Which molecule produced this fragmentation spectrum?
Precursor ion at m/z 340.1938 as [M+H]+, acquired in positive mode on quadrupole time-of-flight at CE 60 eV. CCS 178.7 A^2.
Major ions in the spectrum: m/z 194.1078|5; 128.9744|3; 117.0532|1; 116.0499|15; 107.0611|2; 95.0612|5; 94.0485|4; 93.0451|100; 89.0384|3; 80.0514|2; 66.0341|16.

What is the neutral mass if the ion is [M+H]+? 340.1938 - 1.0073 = 339.1865 Da.
10 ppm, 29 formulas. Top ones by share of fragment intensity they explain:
C16H23F2N5O -1.6 ppm, 94%
C19H22FN5 +1.8 ppm, 94%
C18H27ClFN3 -3.6 ppm, 94%
C14H25N7OS +7.1 ppm, 95%
Candidate C19H22FN5 preferred (+1.8 ppm, RDBE 11); candidates such as C14H25N7OS achieve the same coverage only with more heteroatom kinds.
Fragment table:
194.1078 C10H13FN3+, loss of C9H10N2
116.0499 C8H6N+, loss of C11H17FN4
95.0612 C5H7N2+, loss of C14H16FN3
93.0451 C5H5N2+, loss of C14H18FN3
66.0341 C4H4N+, loss of C15H19FN4
Portions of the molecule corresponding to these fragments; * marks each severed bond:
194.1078 *CC1CC(F)CN1Cc1cncnc1
116.0499 *Cc1cccc(C#N)c1
95.0612 *Cc1cncnc1
93.0451 *Cc1cncnc1
We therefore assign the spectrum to CN(Cc1cccc(C#N)c1)CC1CC(F)CN1Cc1cncnc1, a compound of formula C19H22FN5.
